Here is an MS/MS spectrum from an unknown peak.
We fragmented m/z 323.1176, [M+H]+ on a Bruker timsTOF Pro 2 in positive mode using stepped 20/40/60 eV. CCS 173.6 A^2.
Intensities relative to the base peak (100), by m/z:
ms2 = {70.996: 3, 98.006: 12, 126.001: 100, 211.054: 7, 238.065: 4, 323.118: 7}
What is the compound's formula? C14H18N4O3S. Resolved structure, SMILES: Cc1ncsc1C(=O)N1CCOCC1c1nnc(C(C)C)o1.
